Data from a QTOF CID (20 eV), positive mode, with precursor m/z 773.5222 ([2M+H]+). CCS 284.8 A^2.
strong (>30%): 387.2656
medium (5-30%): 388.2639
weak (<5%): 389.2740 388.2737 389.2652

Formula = C23H34N2O3
Fragments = 387.2656 C23H35N2O3+
Rdbe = 8
